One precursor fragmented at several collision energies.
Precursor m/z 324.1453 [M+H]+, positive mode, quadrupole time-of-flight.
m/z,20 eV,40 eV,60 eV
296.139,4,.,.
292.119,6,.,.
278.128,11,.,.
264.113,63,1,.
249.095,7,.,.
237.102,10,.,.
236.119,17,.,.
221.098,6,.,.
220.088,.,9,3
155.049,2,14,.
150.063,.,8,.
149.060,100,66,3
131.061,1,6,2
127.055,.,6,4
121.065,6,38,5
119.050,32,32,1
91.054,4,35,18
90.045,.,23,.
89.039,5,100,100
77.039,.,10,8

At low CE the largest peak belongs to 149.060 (C9H9O2+); by high CE, 89.039 (C7H5+) is largest.
Major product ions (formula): 149.060 C9H9O2+; 121.065 C8H9O+; 119.050 C8H7O+; 91.054 C7H7+; 89.039 C7H5+. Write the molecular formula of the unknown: C17H17N5O2. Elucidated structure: c1(COC)cccc(C(=O)Nc2ccc(C)c(-n3cnnn3)c2)c1.
